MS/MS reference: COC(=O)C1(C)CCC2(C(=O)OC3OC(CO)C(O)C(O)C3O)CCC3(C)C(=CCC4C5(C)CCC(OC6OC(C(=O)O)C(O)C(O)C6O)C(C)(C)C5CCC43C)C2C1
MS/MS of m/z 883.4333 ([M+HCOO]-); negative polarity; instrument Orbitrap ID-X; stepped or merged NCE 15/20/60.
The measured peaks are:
> 71.0135/18
> 75.0084/100
> 85.0292/94
> 113.0242/32
> 286.1924/21
> 305.2146/22
> 345.2059/20
